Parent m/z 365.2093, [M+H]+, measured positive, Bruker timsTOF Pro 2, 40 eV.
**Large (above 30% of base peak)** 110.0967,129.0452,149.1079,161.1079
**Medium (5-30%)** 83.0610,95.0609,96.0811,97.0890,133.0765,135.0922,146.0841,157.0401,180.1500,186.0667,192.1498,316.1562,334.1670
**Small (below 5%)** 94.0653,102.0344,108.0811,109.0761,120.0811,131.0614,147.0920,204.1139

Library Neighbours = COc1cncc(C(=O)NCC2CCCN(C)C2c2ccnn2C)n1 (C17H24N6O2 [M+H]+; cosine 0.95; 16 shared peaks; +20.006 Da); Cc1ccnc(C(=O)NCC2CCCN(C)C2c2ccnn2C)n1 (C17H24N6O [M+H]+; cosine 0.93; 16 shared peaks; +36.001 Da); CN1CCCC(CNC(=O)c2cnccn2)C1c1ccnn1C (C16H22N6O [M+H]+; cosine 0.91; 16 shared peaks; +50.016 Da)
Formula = C20H24N6O
Fragments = 192.1498 C11H18N3+, 161.1079 C10H13N2+, 157.0401 C9H5N2O+, 149.1079 C9H13N2+, 135.0922 C8H11N2+, 129.0452 C8H5N2+, 110.0967 C7H12N+, 95.0609 C5H7N2+
Smiles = CN1CCCC(CNC(=O)c2cnc3ccccc3n2)C1c1ccnn1C
